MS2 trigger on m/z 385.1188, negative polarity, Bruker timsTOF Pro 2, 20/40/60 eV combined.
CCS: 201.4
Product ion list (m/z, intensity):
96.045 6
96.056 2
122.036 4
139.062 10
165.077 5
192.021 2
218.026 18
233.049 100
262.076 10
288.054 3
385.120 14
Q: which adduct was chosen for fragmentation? [M-H]-
So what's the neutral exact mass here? 386.1258
Which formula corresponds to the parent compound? C18H19ClN6O2
Q: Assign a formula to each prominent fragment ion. 262.076 C13H13ClN3O-; 233.049 C12H10ClN2O-; 139.062 C5H7N4O-
Suggested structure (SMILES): n1oc(C2CCCN(C(=O)Nc3cnn(C)c3)C2)nc1-c1ccc(Cl)cc1
